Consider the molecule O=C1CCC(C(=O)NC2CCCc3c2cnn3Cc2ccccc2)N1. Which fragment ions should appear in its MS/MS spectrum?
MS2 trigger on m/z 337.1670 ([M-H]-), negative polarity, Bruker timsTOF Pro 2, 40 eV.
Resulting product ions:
S (30-100%) | 127.051; 109.040
M (5-30%) | 153.066
W (0-5%) | 82.029; 67.030
Collision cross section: 188.8
